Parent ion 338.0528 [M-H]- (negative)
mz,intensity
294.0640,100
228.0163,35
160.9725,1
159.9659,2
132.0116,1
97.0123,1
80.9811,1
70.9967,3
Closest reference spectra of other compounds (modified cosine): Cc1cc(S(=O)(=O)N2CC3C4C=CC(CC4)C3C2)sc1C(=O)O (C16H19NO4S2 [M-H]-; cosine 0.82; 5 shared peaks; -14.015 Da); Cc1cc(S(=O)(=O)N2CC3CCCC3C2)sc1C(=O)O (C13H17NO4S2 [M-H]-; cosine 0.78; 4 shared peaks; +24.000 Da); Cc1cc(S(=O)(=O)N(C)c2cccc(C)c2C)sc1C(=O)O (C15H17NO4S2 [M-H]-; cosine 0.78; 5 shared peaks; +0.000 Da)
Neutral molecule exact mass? 339.0599
Formulas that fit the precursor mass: C15H17NO4S2 (+0.5 ppm), C14H12F2N3O3P (+4.8 ppm), C13H20ClFNO2PS (-7.1 ppm), C12H19Cl2N3O2S (+7.6 ppm); 93 CHNOPSFCl formulas within 10 ppm
Write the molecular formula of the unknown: C15H17NO4S2
What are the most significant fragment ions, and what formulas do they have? 294.0640 C14H16NO2S2-, 228.0163 C9H10NO2S2-
Structure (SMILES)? Cc1cc(S(=O)(=O)N2CC3C4C=CC(C4)C3C2)sc1C(=O)O
Name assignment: 5-[(2R,6S)-4-azatricyclo[5.2.1.0,2,6]dec-8-ene-4-sulfonyl]-3-methylthiophene-2-carboxylic acid
MS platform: Bruker timsTOF Pro 2
CE: 20/40/60 eV combined
Collision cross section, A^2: 248.1
